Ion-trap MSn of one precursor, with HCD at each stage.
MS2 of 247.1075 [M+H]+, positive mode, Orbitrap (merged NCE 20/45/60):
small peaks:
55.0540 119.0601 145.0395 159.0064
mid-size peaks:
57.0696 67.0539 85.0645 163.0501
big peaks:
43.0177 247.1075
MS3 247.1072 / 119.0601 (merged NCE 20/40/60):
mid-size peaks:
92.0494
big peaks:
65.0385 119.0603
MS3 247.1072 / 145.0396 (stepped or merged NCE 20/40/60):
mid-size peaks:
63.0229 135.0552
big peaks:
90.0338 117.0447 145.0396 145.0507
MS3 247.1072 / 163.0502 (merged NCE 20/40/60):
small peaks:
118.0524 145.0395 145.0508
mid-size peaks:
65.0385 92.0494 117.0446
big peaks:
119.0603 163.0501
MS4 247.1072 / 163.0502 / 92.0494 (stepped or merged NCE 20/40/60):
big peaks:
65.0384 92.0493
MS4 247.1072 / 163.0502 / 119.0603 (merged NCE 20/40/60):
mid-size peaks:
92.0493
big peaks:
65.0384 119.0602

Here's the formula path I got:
C13H15N2O3+, minus C6H8O3 gives C7H7N2+
C13H15N2O3+, minus C5H10O2 gives C8H5N2O+
C13H15N2O3+, minus C5H8O gives C8H7N2O2+, minus CO2 gives C7H7N2+
formula	C13H14N2O3
smiles	O=C(O)c1ccc2c(c1)ncn2CC1CCCO1
